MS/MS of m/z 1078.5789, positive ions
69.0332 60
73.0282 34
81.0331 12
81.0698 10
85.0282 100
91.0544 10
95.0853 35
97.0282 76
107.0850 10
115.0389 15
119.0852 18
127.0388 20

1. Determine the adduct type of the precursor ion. [M+NH4]+
2. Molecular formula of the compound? C52H84O22
3. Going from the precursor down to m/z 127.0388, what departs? C46H81NO19
4. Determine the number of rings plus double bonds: 11
5. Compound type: Lipids and lipid-like molecules > Prenol lipids > Terpene glycosides
6. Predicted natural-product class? Terpenoids > Triterpenoids
7. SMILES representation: CC1(C)CCC2(C(=O)O)C(O)CC3(C)C(=CCC4C5(C)CCC(OC6OC(COC7OCC(O)C(O)C7OC7OCC(O)C(O)C7O)C(O)C(O)C6OC6OC(CO)C(O)C(O)C6O)C(C)(C)C5CCC43C)C2C1
8. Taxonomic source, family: Fabaceae
9. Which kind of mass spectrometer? Orbitrap ID-X
10. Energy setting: 60% (normalized)
